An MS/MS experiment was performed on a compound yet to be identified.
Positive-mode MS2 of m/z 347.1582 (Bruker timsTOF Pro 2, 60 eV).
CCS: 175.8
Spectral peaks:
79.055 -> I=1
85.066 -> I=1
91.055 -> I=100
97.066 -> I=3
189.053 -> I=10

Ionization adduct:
[M+H]+
Monoisotopic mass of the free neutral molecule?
346.1504
Exercise: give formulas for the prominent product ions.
189.053 C9H8F3O+
Composition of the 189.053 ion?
C9H8F3O+
What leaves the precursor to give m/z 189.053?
C7H14N2O2
Neutral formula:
C16H21F3N2O3
Unsaturation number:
6
Candidate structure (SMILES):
c1ccc(OCC(F)(F)F)c(CNC(=O)C2(CN)CCOCC2)c1
